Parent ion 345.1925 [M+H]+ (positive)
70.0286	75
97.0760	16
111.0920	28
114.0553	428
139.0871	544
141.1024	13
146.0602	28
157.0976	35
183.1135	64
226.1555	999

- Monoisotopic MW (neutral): 344.1848
- Which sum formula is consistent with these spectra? C18H24N4O3
- Which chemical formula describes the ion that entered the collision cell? C18H25N4O3+
- Which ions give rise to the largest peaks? 226.1555 C11H20N3O2+; 183.1135 C9H15N2O2+; 139.0871 C7H11N2O+; 114.0553 C5H8NO2+; 70.0286 C3H4NO+
- SMILES: CC(c1nc2ccccc2o1)N1CCN(C(=O)N2CCOCC2)CC1
- Instrument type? Bruker timsTOF Pro 2
- CE: 40 eV
- CCS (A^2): 183.0
